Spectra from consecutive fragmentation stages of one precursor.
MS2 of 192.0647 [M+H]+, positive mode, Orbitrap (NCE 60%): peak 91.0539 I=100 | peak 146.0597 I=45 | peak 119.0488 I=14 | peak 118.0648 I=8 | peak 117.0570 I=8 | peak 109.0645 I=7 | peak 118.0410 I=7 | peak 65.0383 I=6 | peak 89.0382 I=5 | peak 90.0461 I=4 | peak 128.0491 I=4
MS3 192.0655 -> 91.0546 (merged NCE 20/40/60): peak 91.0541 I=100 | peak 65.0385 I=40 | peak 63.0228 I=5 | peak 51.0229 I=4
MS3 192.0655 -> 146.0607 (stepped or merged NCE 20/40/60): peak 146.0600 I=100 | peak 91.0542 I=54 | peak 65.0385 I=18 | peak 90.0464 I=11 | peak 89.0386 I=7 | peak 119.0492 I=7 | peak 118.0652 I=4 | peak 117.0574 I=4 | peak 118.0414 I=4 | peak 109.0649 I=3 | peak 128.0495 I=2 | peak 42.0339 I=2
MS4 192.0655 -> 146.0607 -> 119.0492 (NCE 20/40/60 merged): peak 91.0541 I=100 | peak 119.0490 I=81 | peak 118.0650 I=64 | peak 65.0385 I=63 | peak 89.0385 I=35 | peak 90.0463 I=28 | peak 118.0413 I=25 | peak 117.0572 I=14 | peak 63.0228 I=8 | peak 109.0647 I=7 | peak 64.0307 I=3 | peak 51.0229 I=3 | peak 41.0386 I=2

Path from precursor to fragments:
C10H10NO3+ -(C3H3NO3)-> C7H7+
C10H10NO3+ -(CH2O2)-> C9H8NO+ -(CHN)-> C8H7O+
Elemental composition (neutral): C10H9NO3
Structure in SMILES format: O=C(O)CN1Cc2ccccc2C1=O
